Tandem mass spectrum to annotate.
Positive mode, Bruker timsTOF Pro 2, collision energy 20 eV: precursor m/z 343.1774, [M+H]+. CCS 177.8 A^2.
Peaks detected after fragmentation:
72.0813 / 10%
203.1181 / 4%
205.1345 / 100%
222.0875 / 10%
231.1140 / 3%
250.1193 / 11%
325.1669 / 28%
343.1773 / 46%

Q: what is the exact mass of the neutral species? 342.1692
Dominant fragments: 325.1669 C18H21N4O2+; 250.1193 C12H16N3O3+; 205.1345 C12H17N2O+
Which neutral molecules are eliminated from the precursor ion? H2O (water) to 325.1669
What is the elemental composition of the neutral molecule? C18H22N4O3
Functional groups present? lactam; urea; benzene ring
Structural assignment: CCN(C(=O)NCc1cc(C)on1)C1CCN(c2ccccc2)C1=O
